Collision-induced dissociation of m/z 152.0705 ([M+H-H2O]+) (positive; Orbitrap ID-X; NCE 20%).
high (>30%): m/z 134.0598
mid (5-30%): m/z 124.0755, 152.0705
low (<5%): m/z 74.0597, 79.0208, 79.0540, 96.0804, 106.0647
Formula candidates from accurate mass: C8H11NO3 (-0.6 ppm), C6H13F2NS (+0.7 ppm)
Neutral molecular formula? C8H11NO3
Classify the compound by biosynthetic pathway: Alkaloids; Nicotinic acid alkaloids; Pyridine alkaloids
Functional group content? alcohol, pyridine
Which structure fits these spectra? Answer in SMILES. n1cc(CO)c(CO)c(O)c1C
Record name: pyridoxine
